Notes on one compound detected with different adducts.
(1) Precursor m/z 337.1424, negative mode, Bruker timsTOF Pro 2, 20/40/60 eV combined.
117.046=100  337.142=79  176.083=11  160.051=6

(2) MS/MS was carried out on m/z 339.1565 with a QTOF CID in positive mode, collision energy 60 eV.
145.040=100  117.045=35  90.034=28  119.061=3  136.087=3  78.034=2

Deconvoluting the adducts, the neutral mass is 338.1497 from 337.1424 as [M-H]-; 338.1492 from 339.1565 as [M+H]+.
FORMULA: C17H18N6O2
FRAGMENTS: from the [M+H]+ precursor, 145.040 C8H5N2O+, 119.061 C7H7N2+, 117.045 C7H5N2+, 90.034 C6H4N+
SMILES: Cn1nccc1C1NC(=O)CCC1NC(=O)c1cnn2ccccc12
